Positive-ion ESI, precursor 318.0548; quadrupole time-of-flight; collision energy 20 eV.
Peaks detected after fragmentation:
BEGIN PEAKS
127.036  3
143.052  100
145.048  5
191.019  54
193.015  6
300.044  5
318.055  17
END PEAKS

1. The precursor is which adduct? [M+H]+
2. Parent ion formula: C12H14F2N3OS2+
3. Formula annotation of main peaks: 300.044 C12H12F2N3S2+; 191.019 C5H9N3OS2+; 145.048 C7H10FS+
4. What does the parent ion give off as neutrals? H2O (water) to 300.044
5. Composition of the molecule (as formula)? C12H13F2N3OS2
6. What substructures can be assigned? benzene ring, aryl fluoride
7. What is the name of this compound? 3-{[(2,6-difluorophenyl)methanesulfinyl]methyl}-N,N-dimethyl-1,2,4-thiadiazol-5-amine
8. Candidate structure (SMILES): O=S(Cc1nsc(N(C)C)n1)Cc1c(F)cccc1F
